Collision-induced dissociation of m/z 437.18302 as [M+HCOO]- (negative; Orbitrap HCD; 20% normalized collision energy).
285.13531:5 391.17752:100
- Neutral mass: 392.1848
- Which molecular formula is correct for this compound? C22H24N4O3
- Which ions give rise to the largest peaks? 391.17752 C22H23N4O3-, 285.13531 C15H17N4O2-
- What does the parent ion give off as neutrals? CH2O2 (formic acid from the adduct) to 391.17752
- Structural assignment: COc1ccccc1CNC(=O)C1CCCN(C(=O)c2ccc3[nH]ncc3c2)C1
